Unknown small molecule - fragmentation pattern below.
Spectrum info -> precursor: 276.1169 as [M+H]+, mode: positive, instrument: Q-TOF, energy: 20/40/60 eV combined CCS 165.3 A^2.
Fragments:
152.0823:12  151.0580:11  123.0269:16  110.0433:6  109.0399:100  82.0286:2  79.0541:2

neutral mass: 275.1092
precursor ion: C14H18N3OS+
formula: C14H17N3OS
smiles: Cc1ccc(SCCNC(=O)c2cnn(C)c2)cc1
